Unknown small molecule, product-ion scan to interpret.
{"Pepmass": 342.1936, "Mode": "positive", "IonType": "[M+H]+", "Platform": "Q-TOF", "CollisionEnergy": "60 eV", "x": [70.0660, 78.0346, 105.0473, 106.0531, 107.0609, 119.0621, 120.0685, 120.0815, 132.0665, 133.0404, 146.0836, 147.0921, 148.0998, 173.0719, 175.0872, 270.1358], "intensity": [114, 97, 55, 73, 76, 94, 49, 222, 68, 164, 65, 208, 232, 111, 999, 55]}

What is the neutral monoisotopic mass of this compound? 341.1852
Which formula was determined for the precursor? C18H24N5O2+
Main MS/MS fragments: 175.0872 C10H11N2O+; 148.0998 C9H12N2+; 147.0921 C9H11N2+; 133.0404 C7H5N2O+; 120.0815 C8H10N+
State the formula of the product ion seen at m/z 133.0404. C7H5N2O+
Precursor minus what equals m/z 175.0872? C8H13N3O
Are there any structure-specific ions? 70.0660 = pyrrolinium (proline/pyrrolidine immonium)
Best-fit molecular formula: C18H23N5O2
Calculate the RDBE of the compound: 10
Which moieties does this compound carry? amide, aniline nitrogen, pyridine, pyrrolidine, pyrazole
Connectivity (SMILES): O=C(Nc1cnn(CC2CCCO2)c1)c1ccc(N2CCCC2)nc1
Compound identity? N-{1-[(oxolan-2-yl)methyl]-1H-pyrazol-4-yl}-6-(pyrrolidin-1-yl)pyridine-3-carboxamide
